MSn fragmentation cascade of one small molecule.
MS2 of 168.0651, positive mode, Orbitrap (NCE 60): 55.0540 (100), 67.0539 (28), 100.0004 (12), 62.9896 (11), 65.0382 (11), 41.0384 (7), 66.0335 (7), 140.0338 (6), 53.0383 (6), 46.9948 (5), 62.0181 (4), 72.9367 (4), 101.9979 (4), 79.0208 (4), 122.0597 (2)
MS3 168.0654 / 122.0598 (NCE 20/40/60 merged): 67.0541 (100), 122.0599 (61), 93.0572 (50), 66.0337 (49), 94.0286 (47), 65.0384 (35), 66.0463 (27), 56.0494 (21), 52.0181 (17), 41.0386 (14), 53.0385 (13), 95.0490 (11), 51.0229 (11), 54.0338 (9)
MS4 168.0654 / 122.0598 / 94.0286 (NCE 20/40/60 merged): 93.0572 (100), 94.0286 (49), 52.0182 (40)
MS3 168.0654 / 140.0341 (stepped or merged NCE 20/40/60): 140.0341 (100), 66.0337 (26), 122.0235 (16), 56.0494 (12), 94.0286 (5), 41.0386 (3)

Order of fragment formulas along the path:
C8H10NO3+, minus CH2O2 gives C7H8NO+, minus C2H4 gives C5H4NO+
C8H10NO3+, minus C2H4 gives C6H6NO3+
{"adduct": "[M+H]+", "formula": "C8H9NO3", "smiles": "O=C(O)c1coc(C2CCC2)n1"}
